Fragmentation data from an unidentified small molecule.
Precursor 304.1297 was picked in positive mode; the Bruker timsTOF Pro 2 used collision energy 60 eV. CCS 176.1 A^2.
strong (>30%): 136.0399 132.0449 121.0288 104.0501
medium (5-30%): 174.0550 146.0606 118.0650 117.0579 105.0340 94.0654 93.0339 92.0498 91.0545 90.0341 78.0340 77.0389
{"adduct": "[M+H]+", "formula": "C15H17N3O4", "smiles": "CC(C)c1noc(CCC(=O)Nc2cccc(C(=O)O)c2)n1"}
